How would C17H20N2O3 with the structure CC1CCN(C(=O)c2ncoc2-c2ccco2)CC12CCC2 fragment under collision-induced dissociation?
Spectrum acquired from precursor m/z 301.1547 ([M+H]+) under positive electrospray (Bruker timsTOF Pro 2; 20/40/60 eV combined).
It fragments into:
<pre>
78.0353   6.1 C5H4N+
95.0138   5.9
106.0299   48.4 C6H4NO+
162.0197   100.0 C8H4NO3+
191.0458   10.6 C9H7N2O3+
301.1554   77.8 C17H21N2O3+
</pre>
